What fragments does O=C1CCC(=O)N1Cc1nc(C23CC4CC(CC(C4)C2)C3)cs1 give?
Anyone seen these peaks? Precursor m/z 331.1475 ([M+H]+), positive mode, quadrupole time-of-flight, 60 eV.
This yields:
dominant [above 30% of base peak]:
192.0974	232.1160 [C14H18NS+]
intermediate [5-30%]:
91.0546	112.0307	135.0267	149.0424	150.0469	191.0859
minor [below 5%]:
79.0551 [C6H7+]	99.0268	114.0499	135.1173 [C10H15+]	151.0563	152.0542	159.1173	331.1481 [C18H23N2O2S+]
